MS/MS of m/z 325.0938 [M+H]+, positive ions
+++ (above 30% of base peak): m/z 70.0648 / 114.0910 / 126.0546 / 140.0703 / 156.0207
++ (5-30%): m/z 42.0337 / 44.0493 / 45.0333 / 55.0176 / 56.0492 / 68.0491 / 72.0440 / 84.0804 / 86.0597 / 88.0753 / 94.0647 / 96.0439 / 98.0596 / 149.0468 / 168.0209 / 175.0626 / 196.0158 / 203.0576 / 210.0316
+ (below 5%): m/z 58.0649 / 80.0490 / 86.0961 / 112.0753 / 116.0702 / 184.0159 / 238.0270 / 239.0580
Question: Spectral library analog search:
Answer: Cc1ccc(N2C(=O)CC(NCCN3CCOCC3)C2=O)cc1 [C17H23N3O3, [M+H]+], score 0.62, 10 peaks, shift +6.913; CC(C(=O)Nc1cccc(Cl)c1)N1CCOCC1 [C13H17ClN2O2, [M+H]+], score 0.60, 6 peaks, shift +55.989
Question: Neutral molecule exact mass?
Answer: 324.0877
Question: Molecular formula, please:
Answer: C15H17ClN2O4
Question: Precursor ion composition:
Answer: C15H18ClN2O4+
Question: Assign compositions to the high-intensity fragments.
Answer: 126.0546 C6H8NO2+; 114.0910 C6H12NO+; 70.0648 C4H8N+
Question: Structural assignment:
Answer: COc1ccc(N2C(=O)CC(N3CCOCC3)C2=O)cc1Cl
Question: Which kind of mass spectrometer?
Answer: Orbitrap ID-X
Question: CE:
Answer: NCE 60
